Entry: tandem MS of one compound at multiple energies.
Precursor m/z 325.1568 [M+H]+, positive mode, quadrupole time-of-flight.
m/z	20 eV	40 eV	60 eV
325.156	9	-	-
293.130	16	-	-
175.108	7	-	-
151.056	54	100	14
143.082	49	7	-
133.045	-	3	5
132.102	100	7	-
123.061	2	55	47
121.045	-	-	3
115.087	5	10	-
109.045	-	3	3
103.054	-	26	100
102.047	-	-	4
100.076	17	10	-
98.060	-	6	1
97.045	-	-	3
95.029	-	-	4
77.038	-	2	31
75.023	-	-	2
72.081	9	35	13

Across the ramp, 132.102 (C6H14NO2+) is the base peak at the low end and 103.054 (C8H7+) at the high end.
1. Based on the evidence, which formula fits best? C16H21FN2O4
2. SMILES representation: COC(=O)C(C)(C)CNC(=O)NC1CCOc2ccc(F)cc21
